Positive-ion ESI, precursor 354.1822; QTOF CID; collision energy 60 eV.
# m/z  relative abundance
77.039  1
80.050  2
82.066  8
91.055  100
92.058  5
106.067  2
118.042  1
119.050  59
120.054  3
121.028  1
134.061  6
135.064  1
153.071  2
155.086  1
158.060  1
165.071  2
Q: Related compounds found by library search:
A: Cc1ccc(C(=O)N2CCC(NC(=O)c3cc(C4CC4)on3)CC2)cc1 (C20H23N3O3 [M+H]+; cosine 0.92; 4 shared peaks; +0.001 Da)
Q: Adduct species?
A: [M+H]+
Q: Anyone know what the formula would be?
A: C20H23N3O3
Q: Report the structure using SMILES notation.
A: NC(=O)c1ccccc1OCc1cccc(C(=O)N2CCC(N)CC2)c1
Q: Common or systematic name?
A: 2-{[3-(4-aminopiperidine-1-carbonyl)phenyl]methoxy}benzamide
